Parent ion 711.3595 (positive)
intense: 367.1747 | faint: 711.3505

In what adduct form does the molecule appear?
[2M+Na]+
What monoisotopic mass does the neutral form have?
344.1848
Formula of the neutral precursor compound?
C18H24N4O3
MS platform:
Bruker timsTOF Pro 2
CE:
20 eV
Collision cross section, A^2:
259.8
